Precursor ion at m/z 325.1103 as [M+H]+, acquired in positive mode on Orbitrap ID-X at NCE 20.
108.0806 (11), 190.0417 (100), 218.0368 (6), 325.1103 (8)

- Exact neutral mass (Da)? 324.1029
- Possible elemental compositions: C19H17ClN2O (+0.3 ppm), C9H20N6O3S2 (-2.5 ppm), C17H21FOS2 (+3.8 ppm), C17H16N4OS (-4.5 ppm); 33 CHNOPSFCl formulas within 5 ppm
- What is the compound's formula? C19H17ClN2O
- Identify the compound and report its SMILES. Cc1ccccc1NC(=O)Cc1cccn1-c1ccc(Cl)cc1
- What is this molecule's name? 2-[1-(4-chlorophenyl)-1H-pyrrol-2-yl]-N-(2-methylphenyl)acetamide
